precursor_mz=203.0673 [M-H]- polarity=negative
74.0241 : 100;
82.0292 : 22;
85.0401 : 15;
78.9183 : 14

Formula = C7H12N2O5
Fragments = 82.0292 C4H4NO-; 74.0241 C2H4NO2-
Class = Organic acids and derivatives / Carboxylic acids and derivatives
Np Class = Amino acids and Peptides > Small peptides > Dipeptides
Smiles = NC(CCC(=O)NCC(=O)O)C(=O)O
Name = gamma-Glu-Gly
Reported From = Dietes robinsoniana, Dietes iridioides and others
Instrument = Orbitrap ID-X
Collision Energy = NCE 60%
